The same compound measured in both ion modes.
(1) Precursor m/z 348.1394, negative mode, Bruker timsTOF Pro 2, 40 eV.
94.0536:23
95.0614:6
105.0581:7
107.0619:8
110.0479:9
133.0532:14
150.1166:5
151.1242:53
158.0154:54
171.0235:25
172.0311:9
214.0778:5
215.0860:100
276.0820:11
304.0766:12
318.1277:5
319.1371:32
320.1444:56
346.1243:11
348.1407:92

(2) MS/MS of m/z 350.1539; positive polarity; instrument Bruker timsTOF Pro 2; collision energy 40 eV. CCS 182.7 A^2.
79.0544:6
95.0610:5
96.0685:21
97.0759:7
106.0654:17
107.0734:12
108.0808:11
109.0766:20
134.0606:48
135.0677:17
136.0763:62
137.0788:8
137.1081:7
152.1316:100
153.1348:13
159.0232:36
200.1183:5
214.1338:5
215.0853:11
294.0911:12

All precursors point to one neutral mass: 349.1467 from 348.1394 as [M-H]-; 349.1466 from 350.1539 as [M+H]+.
- Write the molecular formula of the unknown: C17H23N3O3S
- Assign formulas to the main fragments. from the [M-H]- precursor, 320.1444 C16H22N3O2S-; 319.1371 C16H21N3O2S-; 215.0860 C9H15N2O2S-; 158.0154 C5H6N2O2S-; 151.1242 C9H15N2-
- What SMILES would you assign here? Cc1nn(CC(C)C)c(C)c1S(=O)(=O)Nc1ccc2c(c1)COC2
